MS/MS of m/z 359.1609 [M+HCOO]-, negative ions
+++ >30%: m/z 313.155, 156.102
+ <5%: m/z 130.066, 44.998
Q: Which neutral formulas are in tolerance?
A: C15H26ClF3O (+0.9 ppm), C18H22N2O3 (-1.1 ppm), C14H26F3O2P (+1.4 ppm), C18H25ClF2 (+4.5 ppm); 18 CHNOPSFCl formulas within 5 ppm
Q: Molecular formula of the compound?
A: C18H22N2O3
Q: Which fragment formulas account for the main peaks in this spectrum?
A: 313.155 C18H21N2O3-, 156.102 C8H14NO2-
Q: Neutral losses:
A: CH2O2 (formic acid from the adduct) to 313.155
Q: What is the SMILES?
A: Cc1[nH]c2ccccc2c1C(=O)N1CCCC(CCC(=O)O)C1
Q: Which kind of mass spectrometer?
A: Orbitrap ID-X
Q: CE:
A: stepped or merged NCE 15/20/60
